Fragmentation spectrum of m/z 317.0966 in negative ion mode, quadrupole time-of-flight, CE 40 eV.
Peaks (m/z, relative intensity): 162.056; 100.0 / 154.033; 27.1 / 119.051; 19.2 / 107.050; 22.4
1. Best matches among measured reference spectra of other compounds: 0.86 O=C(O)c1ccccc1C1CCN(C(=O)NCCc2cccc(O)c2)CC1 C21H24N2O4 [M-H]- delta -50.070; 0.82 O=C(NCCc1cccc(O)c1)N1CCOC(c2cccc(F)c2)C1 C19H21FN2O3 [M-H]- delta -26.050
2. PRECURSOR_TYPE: [M-H]-
3. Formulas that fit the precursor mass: C16H18N2O3S (+0.2 ppm), C12H22F3O2PS (+2.7 ppm), C16H15FN2O4 (+7.2 ppm), C15H21Cl2FN2 (-8.5 ppm); 66 CHNOPSFCl formulas within 10 ppm
4. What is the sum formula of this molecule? C16H18N2O3S
5. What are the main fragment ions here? 162.056 C9H8NO2-, 154.033 C7H8NOS-, 107.050 C7H7O-
6. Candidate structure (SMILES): O=C(NCCc1cccc(O)c1)c1cnc(C2CCCO2)s1
